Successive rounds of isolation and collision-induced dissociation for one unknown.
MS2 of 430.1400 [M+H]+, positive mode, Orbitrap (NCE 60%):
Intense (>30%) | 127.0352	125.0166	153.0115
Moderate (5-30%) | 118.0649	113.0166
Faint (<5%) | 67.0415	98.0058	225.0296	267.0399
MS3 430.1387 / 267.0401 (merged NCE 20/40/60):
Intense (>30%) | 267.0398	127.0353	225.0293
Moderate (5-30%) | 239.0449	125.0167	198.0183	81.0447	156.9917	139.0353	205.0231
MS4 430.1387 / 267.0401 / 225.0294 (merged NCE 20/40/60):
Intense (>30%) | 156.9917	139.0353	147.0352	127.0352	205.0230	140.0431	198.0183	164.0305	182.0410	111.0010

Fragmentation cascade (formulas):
C22H22F2N3O2S+, minus C10H13NO gives C12H9F2N2OS+, minus C2H2O gives C10H7F2N2S+
1. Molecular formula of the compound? C22H21F2N3O2S
2. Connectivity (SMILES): c1(F)cccc(F)c1Cn1c(CO)cnc1SCC(=O)N1CCCc2ccccc21
